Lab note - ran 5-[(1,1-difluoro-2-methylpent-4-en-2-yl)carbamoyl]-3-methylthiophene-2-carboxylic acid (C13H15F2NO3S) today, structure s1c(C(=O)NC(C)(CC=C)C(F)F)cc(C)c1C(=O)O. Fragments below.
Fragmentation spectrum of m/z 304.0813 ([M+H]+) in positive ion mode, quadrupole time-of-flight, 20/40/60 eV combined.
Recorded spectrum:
# mass/charge | Intensity | Ion
77.0209 | 3 | C3H3F2+
77.0397 | 3 | 
79.0554 | 4 | 
97.0116 | 5 | 
99.0272 | 5 | 
99.0614 | 4 | C6H8F+
119.0675 | 6 | C6H9F2+
125.0067 | 17 | 
143.0169 | 3 | 
168.9964 | 100 | C7H5O3S+
186.0227 | 28 | C7H8NO3S+
304.0818 | 39 | C13H16F2NO3S+
Collision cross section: 164.6
